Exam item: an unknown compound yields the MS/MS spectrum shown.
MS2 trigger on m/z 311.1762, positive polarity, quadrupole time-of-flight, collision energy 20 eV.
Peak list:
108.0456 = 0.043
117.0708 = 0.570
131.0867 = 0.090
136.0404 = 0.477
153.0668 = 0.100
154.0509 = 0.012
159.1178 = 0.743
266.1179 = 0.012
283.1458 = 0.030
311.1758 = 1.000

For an [M+H]+ ion, the uncharged species has mass 311.1762 - 1.0073 = 310.1689 Da.
At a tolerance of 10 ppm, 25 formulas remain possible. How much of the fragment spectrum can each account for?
C12H22N8S +0.4 ppm, 97%
C16H23FN2O3 -1.1 ppm, 99%
C19H22N2O2 +2.6 ppm, 99%
C14H23ClN6 +5.3 ppm, 99%
Fragment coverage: C19H22N2O2 equals C14H23ClN6. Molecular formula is C19H22N2O2 (+2.6 ppm, RDBE 10).
Diagnostic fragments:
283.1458 C17H19N2O2+, loss of ethylene (C2H4)
159.1178 C12H15+, loss of C7H8N2O2
153.0668 C7H9N2O2+, loss of C12H14
136.0404 C7H6NO2+, loss of C12H17N
131.0867 C10H11+, loss of C9H12N2O2
117.0708 C9H9+, loss of C10H14N2O2
108.0456 C6H6NO+, loss of C13H17NO
Assign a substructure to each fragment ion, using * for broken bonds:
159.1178 *CC1CCc2ccccc2CC1
153.0668 *NC(=O)c1ncoc1C1CC1
136.0404 *C(=O)c1ncoc1C1CC1
131.0867 *CCc1ccccc1CC*
Structure: O=C(NCC1CCc2ccccc2CC1)c1ncoc1C1CC1 (C19H22N2O2).
